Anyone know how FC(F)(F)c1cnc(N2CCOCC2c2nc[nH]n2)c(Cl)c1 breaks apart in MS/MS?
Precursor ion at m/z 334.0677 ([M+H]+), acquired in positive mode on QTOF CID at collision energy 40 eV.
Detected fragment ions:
- 30-100%: 209.0092 [C7H5ClF3N2+] 223.0249 [C8H7ClF3N2+] 237.0406 [C9H9ClF3N2+] 265.0357 [C10H9ClF3N2O+]
- 5-30%: 196.0138 197.0095 [C6H5ClF3N2+] 221.0096 [C8H5ClF3N2+] 237.0041 [C8H5ClF3N2O+] 247.0252 [C10H7ClF3N2+]
- 0-5%: 70.0407 [C2H4N3+] 187.0487 235.0247 [C9H7ClF3N2+]
